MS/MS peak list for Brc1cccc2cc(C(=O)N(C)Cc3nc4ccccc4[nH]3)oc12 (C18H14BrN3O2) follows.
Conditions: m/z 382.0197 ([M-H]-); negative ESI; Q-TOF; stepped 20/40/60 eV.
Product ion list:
30-100%: m/z 78.9197 [Br-], 194.9451 [C8H4BrO-], 382.0202 [C18H13BrN3O2-]
5-30%: m/z 186.0676 [C10H8N3O-], 251.9670 [C10H7BrNO2-]
0-5%: m/z 142.0405 [C8H4N3-], 158.0724 [C9H8N3-], 324.9977
CCS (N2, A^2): 185.7
